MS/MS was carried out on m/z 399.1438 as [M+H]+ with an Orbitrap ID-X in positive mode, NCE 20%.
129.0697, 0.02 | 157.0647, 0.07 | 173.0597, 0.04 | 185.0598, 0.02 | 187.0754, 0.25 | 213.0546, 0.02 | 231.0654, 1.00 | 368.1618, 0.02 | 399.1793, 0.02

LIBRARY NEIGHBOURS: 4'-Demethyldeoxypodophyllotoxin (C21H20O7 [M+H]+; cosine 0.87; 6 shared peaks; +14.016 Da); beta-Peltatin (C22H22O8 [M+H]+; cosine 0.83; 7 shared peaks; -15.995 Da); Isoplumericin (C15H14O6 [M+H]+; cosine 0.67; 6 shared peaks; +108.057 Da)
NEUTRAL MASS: 398.1366
FORMULA: C22H22O7
PRECURSOR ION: C22H23O7+
CLASS: Lignans, neolignans and related compounds > Lignan lactones
NP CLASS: Shikimates and Phenylpropanoids > Lignans
SMILES: COc1cc(C2c3cc4c(cc3CC3COC(=O)C32)OCO4)cc(OC)c1OC
NAME: Deoxypodophyllotoxin
